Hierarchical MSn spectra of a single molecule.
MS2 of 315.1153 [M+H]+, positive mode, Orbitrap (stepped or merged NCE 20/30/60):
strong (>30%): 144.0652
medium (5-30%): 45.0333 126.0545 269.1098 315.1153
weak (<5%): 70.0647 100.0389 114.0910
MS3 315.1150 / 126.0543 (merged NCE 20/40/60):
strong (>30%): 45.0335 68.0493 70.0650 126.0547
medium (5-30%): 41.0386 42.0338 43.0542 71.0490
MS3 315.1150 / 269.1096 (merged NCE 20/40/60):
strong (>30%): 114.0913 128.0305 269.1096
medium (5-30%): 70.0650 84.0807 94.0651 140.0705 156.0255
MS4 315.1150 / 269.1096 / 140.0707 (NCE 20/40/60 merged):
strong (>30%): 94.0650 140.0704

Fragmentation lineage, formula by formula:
C14H17F2N2O4+, minus C8H9F2NO2 gives C6H8NO2+
C14H17F2N2O4+, minus CH2O2 gives C13H15F2N2O2+, minus C6H5F2N gives C7H10NO2+
1. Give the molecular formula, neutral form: C14H16F2N2O4
2. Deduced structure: O=C(CC(C(=O)O)N1CCOCC1)Nc1ccc(F)cc1F
